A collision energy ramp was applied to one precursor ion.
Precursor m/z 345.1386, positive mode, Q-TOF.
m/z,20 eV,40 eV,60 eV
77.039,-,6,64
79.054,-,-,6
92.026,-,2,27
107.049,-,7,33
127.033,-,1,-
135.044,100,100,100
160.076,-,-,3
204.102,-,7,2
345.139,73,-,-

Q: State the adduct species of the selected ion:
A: [M+H-H2O]+
Q: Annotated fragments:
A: 135.044 C8H7O2+; 107.049 C7H7O+; 92.026 C4H2N3+; 77.039 C6H5+
Q: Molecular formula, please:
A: C17H22N4O3S
Q: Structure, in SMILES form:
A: CCOc1ccc(NC(=O)CSc2nc(C)cc(N)n2)cc1OCC
